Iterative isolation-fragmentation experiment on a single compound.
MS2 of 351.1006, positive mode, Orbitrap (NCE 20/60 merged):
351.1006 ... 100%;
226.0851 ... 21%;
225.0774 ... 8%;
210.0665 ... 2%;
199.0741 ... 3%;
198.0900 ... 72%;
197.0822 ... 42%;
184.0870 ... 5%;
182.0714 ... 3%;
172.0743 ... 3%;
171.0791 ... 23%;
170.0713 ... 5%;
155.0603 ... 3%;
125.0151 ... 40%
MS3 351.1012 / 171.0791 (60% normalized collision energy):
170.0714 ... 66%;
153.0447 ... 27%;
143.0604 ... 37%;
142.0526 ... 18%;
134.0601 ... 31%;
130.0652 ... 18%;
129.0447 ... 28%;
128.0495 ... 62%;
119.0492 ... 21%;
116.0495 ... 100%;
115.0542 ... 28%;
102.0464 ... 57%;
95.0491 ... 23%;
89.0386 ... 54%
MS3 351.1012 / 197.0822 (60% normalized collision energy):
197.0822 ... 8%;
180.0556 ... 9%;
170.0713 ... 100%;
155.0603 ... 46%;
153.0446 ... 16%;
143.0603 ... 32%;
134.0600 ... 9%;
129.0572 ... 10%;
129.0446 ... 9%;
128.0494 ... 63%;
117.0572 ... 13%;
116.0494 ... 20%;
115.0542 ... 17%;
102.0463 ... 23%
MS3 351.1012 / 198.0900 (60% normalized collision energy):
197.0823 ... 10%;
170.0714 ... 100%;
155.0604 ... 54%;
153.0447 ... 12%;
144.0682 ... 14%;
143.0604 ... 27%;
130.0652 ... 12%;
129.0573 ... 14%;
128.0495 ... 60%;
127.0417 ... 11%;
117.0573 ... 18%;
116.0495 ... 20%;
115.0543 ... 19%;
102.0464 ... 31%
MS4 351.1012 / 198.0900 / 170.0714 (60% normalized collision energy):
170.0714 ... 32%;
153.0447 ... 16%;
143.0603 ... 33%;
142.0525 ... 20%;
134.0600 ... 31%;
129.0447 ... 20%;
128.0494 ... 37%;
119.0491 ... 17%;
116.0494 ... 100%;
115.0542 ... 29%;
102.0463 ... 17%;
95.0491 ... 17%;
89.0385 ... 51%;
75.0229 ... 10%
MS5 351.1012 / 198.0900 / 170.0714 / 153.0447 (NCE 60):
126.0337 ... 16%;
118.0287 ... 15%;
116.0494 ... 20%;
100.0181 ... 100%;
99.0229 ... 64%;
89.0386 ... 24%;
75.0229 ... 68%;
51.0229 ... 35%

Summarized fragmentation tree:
C19H16ClN4O+, minus C8H7ClO gives C11H9N4+
C19H16ClN4O+, minus C8H6ClO gives C11H10N4+, minus CH2N gives C10H8N3+, minus H3N gives C10H5N2+
{"adduct": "[M+H]+", "formula": "C19H15ClN4O", "smiles": "Nc1n[nH]c2cc(-c3ccc(=O)n(Cc4cccc(Cl)c4)c3)ccc12"}
